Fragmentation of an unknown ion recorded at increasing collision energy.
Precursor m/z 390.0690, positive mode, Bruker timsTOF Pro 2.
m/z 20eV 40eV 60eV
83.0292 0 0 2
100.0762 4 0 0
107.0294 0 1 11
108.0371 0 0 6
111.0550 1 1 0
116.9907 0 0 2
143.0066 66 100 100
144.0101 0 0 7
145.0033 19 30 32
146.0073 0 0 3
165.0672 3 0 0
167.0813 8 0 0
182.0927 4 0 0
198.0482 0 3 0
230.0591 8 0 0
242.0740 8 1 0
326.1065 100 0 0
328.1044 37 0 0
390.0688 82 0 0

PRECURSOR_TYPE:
[M+H]+
Write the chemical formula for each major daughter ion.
143.0066 C7H5ClF+, 107.0294 C7H4F+
MolecularFormula:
C15H17ClFN3O4S
Any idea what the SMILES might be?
Cc1noc(C2CCC(CNS(=O)(=O)Cc3cc(Cl)ccc3F)O2)n1
